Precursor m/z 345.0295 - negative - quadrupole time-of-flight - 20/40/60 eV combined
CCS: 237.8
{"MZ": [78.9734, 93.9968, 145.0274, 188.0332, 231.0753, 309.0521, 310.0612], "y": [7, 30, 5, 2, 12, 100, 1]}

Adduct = [M+Cl]-
Candidate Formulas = C11H13F3N2O3S (+0.6 ppm), C15H15ClO5 (-2.3 ppm), C13H20ClFOS2 (-8.8 ppm), C9H17ClF2O7 (-9.6 ppm); 79 CHNOPSFCl formulas within 10 ppm
Formula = C11H13F3N2O3S
Smiles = CS(=O)(=O)NCCNC(=O)c1ccc(C(F)(F)F)cc1
Name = N-(2-methanesulfonamidoethyl)-4-(trifluoromethyl)benzamide
